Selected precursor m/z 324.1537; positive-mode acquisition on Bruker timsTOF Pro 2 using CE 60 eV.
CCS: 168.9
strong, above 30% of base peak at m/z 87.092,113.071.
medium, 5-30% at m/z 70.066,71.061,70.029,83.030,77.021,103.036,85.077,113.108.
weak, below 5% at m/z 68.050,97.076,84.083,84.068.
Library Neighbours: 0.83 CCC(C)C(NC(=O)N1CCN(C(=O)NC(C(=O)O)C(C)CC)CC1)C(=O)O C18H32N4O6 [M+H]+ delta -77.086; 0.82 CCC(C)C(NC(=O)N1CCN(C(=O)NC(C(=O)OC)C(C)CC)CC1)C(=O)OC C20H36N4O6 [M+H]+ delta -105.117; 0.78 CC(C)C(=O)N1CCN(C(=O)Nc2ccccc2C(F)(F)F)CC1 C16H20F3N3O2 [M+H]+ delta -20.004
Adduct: [M+H]+
Formula: C13H20F3N3O3
Precursor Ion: C13H21F3N3O3+
Smiles: C1CC1C(NC(=O)N1CCN(C(=O)C(C)O)CC1)C(F)(F)F
